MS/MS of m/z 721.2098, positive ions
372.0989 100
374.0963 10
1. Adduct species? [2M+Na]+
2. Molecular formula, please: C16H19N3O4S
3. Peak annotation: 372.0989 C16H19N3NaO4S+
4. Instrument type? Bruker timsTOF Pro 2
5. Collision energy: 20 eV
6. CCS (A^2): 251.5
